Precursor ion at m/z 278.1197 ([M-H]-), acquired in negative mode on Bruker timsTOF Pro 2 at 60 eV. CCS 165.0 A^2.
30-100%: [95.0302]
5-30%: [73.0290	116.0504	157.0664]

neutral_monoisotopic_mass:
279.1271
What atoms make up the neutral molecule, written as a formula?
C15H18FNO3
Annotated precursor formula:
C15H17FNO3-
Suggested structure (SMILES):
CC(C(=O)O)N(C(=O)CCc1ccccc1F)C1CC1
Exam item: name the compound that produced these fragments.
2-[N-cyclopropyl-3-(2-fluorophenyl)propanamido]propanoic acid
